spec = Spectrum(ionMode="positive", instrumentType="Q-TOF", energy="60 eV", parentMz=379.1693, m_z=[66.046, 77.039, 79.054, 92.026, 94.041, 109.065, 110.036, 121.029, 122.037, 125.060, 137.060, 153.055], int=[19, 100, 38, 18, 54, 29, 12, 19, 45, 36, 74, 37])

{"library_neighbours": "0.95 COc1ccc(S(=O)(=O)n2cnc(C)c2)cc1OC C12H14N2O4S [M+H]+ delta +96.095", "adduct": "[M+H]+", "neutral_mass": "378.1613", "candidate_formulas": "C10H28FN6O4PS (+1.5 ppm), C19H26N2O4S (+1.8 ppm), C9H25ClF2N10S (-5.5 ppm); 96 CHNOPSFCl formulas within 10 ppm", "formula": "C19H26N2O4S", "fragments": "137.060 C8H9O2+; 125.060 C7H9O2+; 122.037 C7H6O2+; 121.029 C7H5O2+; 109.065 C7H9O+; 94.041 C6H6O+; 79.054 C6H7+; 77.039 C6H5+", "smiles": "CCN(CC)Cc1ccc(NS(=O)(=O)c2ccc(OC)c(OC)c2)cc1"}
